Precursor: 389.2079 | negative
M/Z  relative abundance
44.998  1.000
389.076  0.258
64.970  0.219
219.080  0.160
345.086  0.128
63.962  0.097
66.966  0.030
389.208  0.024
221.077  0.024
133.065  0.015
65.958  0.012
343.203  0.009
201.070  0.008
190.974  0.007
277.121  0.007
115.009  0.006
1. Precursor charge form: [M+HCOO]-
2. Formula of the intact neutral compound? C20H28N2O3
3. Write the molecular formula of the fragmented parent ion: C21H29N2O5-
4. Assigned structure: Cc1c(C(NC(=O)NC2CCC(O)CC2)C(C)C)oc2ccccc12
5. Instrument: Orbitrap ID-X, MSn scans merged into one pseudo-MS2
6. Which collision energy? stepped or merged NCE 15/20/40/60
